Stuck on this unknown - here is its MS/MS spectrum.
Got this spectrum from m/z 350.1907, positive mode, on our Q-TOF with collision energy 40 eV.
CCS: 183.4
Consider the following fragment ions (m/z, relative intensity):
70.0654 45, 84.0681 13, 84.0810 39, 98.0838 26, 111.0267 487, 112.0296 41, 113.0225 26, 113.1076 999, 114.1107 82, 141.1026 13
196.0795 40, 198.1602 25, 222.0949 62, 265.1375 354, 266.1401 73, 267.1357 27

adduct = [M+H]+
formula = C18H27N3O2S
smiles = Cc1ccc(CCC(=O)N2CCN(C(C)C(=O)NC3CC3)CC2)s1
name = N-cyclopropyl-2-{4-[3-(5-methylthiophen-2-yl)propanoyl]piperazin-1-yl}propanamide
